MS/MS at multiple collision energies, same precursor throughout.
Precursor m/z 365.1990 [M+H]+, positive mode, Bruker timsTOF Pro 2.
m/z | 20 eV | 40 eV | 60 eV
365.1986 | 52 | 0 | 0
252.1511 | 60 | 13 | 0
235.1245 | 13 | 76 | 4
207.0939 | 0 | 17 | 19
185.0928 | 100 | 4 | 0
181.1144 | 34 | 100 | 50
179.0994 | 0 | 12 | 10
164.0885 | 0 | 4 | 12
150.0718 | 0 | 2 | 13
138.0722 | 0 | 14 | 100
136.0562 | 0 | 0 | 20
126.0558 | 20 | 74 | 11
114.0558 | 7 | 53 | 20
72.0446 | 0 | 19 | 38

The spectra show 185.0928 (C8H13N2O3+) as the strongest signal at low energy, with 138.0722 (C8H9FN+) taking its place at high energy.
fragments	252.1511 C13H19FN3O+; 235.1245 C13H16FN2O+; 207.0939 C11H12FN2O+; 185.0928 C8H13N2O3+; 181.1144 C10H14FN2+; 179.0994 C10H12FN2+; 164.0885 C10H11FN+; 150.0718 C9H9FN+
formula	C18H25FN4O3
smiles	CC(=O)NCCC(=O)NCCC(=O)N1CCN(c2ccc(F)cc2)CC1
name	3-acetamido-N-{3-[4-(4-fluorophenyl)piperazin-1-yl]-3-oxopropyl}propanamide
